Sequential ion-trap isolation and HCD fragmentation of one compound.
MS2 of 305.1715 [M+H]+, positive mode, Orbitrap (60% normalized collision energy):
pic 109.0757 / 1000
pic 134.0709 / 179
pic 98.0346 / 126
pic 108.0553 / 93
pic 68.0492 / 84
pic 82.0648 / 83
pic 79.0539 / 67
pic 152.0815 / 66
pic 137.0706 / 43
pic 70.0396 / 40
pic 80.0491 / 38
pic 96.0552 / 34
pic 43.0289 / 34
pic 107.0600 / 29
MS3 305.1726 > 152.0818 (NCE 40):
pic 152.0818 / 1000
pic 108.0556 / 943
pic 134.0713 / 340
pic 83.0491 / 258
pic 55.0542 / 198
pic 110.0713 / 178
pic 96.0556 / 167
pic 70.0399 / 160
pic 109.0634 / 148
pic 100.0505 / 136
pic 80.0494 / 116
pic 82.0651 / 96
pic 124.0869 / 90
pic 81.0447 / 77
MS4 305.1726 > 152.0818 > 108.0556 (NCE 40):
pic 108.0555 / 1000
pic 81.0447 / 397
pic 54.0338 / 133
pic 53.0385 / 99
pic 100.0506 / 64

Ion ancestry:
C14H21N6O2+ -(C7H11N3O)-> C7H10N3O+ -(C2H4O)-> C5H6N3+
Question: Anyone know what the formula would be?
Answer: C14H20N6O2
Question: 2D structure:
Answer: Cc1cc(C)n(CC(=O)NCC2CCC(c3ncn[nH]3)O2)n1
